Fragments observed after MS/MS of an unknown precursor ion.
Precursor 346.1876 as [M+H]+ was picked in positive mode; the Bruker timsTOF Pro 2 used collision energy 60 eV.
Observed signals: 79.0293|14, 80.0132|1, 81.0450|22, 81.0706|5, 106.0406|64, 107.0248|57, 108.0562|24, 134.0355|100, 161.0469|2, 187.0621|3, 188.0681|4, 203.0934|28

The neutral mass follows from [M+H]+ as 346.1876 - 1.0073 = 345.1803 Da.
37 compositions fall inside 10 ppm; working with C17H23N5O3 (+0.7 ppm; RDBE 9).
Given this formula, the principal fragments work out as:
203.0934 C10H11N4O+, loss of C7H13NO2
187.0621 C9H7N4O+, loss of C8H17NO2
81.0706 C6H9+, loss of C11H15N5O3
81.0450 C4H5N2+, loss of C13H19N3O3
79.0293 C4H3N2+, loss of C13H21N3O3
Substructure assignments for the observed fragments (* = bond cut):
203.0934 *C(=O)Nc1ccc2nnc(C(C)C)n2c1
81.0706 *C1CCC(*)CC1
The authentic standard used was 4-({[3-(propan-2-yl)-[1,2,4]triazolo[4,3-a]pyridin-6-yl]carbamoyl}amino)cyclohexane-1-carboxylic acid, C17H23N5O3, SMILES CC(C)c1nnc2ccc(NC(=O)NC3CCC(C(=O)O)CC3)cn12.
